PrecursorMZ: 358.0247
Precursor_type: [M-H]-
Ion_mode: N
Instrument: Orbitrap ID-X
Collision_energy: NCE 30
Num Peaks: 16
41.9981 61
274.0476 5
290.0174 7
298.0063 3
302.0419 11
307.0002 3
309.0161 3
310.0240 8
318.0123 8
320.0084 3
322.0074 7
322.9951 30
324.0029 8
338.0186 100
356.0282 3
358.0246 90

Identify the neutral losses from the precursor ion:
FH (hydrogen fluoride) to 338.0186
Proposed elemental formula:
C16H10ClF4NO2
Translate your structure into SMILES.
COc1ccc(Cl)cc1C1(F)C(=O)Nc2cc(C(F)(F)F)ccc21
Chemical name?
Flindokalner
